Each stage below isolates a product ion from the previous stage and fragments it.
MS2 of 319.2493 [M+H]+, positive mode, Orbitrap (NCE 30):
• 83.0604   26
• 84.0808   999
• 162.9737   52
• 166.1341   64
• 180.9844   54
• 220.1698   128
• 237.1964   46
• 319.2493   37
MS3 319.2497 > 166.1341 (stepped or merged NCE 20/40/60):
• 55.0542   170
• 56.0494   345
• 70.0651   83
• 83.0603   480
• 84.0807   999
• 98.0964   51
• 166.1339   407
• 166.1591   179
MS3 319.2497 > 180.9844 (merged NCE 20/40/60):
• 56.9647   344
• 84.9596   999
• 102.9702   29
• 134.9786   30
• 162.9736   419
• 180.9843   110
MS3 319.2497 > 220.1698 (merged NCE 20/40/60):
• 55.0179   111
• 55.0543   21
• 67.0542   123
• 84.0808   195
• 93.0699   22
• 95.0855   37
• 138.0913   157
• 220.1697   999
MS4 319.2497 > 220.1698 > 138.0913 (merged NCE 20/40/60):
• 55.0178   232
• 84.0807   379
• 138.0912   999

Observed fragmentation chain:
C18H31N4O+ -(C9H15NO)-> C9H16N3+
C18H31N4O+ -(C4H9N3)-> C14H22NO+ -(C6H10)-> C8H12NO+
formula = C18H30N4O
smiles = C1(CN)(CC(=O)N2CCCC2Cn2ccnc2C)CCCCC1
